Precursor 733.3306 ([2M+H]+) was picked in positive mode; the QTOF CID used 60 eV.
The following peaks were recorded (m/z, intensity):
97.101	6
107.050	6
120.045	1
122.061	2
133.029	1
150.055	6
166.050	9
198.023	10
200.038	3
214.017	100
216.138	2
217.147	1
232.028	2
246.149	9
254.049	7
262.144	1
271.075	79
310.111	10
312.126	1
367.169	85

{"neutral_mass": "366.1613", "formula": "C18H26N2O4S", "fragments": "310.111 C15H20NO4S+; 254.049 C11H12NO4S+; 246.149 C15H20NO2+; 214.017 C8H8NO4S+; 198.023 C8H8NO3S+; 150.055 C8H8NO2+; 107.050 C7H7O+; 97.101 C7H13+", "smiles": "COc1ccc(C(=O)NC2CCCC2(C)C)cc1S(=O)(=O)NC1CC1"}
